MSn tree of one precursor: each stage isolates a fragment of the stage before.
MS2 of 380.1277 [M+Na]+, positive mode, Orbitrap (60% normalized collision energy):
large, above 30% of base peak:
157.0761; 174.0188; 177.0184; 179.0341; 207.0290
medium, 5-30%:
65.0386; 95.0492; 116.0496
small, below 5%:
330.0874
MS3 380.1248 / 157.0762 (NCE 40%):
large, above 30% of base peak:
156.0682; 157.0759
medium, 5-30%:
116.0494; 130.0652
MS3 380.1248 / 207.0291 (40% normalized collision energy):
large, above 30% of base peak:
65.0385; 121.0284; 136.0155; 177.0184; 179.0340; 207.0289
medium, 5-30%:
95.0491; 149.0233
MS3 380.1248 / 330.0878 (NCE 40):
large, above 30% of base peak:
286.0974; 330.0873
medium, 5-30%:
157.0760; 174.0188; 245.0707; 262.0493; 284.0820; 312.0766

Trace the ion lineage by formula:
C20H20FNNaO4+, minus C9H14FO2 gives C11H6NNaO2+
C20H20FNNaO4+, minus CH6O2 gives C19H14FNNaO2+
Formula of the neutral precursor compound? C20H20FNO4
Structure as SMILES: COc1cccc2c1OCC1(C(=O)O)CN(Cc3cccc(F)c3)CC21
